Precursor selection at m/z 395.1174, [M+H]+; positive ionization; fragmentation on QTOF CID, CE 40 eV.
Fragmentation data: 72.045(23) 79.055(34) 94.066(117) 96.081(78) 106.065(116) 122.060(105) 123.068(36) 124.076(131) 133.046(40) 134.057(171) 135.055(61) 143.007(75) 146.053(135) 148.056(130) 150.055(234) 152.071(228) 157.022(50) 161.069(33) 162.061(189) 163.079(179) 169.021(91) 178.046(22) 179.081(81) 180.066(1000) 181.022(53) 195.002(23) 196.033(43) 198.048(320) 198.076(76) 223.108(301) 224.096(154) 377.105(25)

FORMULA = C19H20ClFN2O4
SMILES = O=C(c1coc(C2CCOCC2)n1)N1CCOC(c2ccc(F)c(Cl)c2)C1
